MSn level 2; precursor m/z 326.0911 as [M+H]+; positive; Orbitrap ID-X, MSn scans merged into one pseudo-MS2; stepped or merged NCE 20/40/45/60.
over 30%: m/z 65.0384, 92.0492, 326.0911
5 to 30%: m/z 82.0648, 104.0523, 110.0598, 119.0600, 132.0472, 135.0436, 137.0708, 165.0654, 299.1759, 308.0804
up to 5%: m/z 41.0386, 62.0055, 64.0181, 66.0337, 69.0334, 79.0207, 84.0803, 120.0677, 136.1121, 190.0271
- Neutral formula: C15H11F4N3O
- Main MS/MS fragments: 308.0804 C15H10F4N3+, 120.0677 C7H8N2+, 119.0600 C7H7N2+, 92.0492 C6H6N+
- Structural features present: amide, benzene ring, pyrimidine, trifluoromethyl, aryl fluoride
- Suggested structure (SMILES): O=C(Nc1ccc(F)c(C(F)(F)F)c1)c1cc(C2CC2)ncn1
